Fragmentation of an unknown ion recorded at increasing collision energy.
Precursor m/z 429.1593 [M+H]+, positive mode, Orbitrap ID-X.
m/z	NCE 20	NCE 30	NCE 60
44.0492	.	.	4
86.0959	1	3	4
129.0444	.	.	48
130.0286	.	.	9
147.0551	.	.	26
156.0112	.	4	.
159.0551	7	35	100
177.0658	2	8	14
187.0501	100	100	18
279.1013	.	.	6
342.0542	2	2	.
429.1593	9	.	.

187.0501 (C10H7N2O2+) dominates at low energy and 159.0551 (C9H7N2O+) at high energy.
1. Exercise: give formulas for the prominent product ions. 187.0501 C10H7N2O2+, 159.0551 C9H7N2O+, 147.0551 C8H7N2O+, 129.0444 C8H5N2+
2. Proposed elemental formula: C21H24N4O4S
3. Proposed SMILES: CCCCN(C)S(=O)(=O)c1ccc(NC(=O)Cn2cnc3ccccc3c2=O)cc1
